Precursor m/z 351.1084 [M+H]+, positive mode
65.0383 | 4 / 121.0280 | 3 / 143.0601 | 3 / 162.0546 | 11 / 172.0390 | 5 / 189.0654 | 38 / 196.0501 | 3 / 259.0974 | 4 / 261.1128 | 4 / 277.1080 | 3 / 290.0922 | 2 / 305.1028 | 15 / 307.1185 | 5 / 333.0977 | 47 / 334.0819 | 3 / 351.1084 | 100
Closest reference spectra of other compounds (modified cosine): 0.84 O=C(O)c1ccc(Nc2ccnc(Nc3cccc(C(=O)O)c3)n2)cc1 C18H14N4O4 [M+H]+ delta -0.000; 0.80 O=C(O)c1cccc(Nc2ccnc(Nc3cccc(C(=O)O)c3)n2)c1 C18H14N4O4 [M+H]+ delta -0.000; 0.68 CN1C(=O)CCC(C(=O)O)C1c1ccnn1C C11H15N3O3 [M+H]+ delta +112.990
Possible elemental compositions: C12H21F3O6S (+0.1 ppm), C18H14N4O4 (-1.1 ppm), C14H18F3N2O3P (+1.2 ppm), C9H13F3N10S (+3.9 ppm), C9H23ClN4O6S (-4.5 ppm); 53 CHNOPSFCl formulas within 5 ppm
Elemental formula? C18H14N4O4
functional_groups: carboxylic acid; aniline nitrogen; benzene ring; pyrimidine
Elucidated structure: O=C(O)c1ccc(Nc2nccc(Nc3cccc(C(=O)O)c3)n2)cc1
Which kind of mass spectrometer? Orbitrap ID-X
Energy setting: stepped or merged NCE 20/45/60
